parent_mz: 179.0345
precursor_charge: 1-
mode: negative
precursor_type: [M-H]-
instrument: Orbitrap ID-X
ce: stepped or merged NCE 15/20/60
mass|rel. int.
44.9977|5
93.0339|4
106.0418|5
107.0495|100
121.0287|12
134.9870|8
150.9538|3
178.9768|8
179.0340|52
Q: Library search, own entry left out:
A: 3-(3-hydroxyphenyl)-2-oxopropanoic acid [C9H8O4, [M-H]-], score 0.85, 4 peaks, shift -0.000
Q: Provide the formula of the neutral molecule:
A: C9H8O4
Q: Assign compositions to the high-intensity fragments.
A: 107.0495 C7H7O-, 106.0418 C7H6O-, 93.0339 C6H5O-, 44.9977 CHO2-
Q: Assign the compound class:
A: Benzenoids > Benzene and substituted derivatives
Q: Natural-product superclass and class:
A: Shikimates and Phenylpropanoids / Phenylpropanoids (C6-C3) / Cinnamic acids and derivatives
Q: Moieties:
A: carboxylic acid; phenol; benzene ring
Q: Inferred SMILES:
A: Oc1ccc(C=C(O)C(=O)O)cc1
Q: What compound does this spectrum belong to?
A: 2-Hydroxy-3-(4-hydroxy-phenyl)-propenoic acid
Q: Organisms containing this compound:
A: Haliclona cymaeformis, Ceratodictyon spongiosum
